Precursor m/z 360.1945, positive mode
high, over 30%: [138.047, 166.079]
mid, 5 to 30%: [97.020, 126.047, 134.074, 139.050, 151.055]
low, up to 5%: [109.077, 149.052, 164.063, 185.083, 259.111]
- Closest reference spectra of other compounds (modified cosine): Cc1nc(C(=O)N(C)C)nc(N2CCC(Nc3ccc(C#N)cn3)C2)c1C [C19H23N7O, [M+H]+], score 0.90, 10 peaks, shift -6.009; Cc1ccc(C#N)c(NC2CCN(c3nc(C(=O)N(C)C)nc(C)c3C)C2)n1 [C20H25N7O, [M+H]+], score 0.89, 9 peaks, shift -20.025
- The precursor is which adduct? [M+H]+
- Determine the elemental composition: C17H22FN7O
- Identify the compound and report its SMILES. c1(NC2CCN(c3nc(C(=O)N(C)C)nc(C)c3C)C2)ncc(F)cn1
- Instrument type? Bruker timsTOF Pro 2
- Energy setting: 60 eV
- Collision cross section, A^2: 187.1
